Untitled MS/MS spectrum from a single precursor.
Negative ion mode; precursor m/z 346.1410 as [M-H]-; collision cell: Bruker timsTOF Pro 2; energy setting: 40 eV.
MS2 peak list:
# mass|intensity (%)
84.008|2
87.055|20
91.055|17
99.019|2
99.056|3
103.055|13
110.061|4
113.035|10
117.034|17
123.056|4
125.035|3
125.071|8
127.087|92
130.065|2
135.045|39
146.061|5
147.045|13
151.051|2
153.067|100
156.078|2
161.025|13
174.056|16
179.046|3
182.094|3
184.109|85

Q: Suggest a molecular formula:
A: C17H21N3O5
Q: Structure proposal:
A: O=C(Cc1cccc(C(=O)O)c1)NCC(=O)N1CCCC1C(=O)NC
